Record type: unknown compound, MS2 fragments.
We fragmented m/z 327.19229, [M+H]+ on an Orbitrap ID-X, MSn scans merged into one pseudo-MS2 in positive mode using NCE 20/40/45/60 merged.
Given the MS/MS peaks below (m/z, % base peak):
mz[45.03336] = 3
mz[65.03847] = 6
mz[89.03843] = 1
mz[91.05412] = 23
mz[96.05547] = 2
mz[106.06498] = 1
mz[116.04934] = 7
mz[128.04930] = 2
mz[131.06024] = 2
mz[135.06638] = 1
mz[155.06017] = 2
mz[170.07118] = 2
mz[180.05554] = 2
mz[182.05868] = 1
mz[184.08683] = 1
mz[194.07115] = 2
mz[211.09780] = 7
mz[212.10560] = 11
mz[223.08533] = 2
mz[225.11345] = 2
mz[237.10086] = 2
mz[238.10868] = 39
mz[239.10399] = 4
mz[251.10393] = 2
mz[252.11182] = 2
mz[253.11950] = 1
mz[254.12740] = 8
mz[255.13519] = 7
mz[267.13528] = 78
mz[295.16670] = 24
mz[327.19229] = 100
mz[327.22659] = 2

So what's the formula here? C17H22N6O
Top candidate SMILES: c1(Nc2ccccc2C)nc(NCCCOC)nc2c1cnn2C
